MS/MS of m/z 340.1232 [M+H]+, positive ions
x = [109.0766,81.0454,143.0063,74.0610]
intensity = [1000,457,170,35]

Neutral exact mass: 339.1150. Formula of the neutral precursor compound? C16H19ClFN3O2. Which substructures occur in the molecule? amide; alcohol; benzene ring; pyrazole; aryl fluoride; aryl chloride. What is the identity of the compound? 2-(2-chloro-6-fluorophenyl)-N-[(1-ethyl-1H-pyrazol-4-yl)methyl]-N-(2-hydroxyethyl)acetamide. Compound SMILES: CCn1cc(CN(CCO)C(=O)Cc2c(F)cccc2Cl)cn1. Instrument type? Bruker timsTOF Pro 2. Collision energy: 40 eV. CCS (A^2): 176.5.
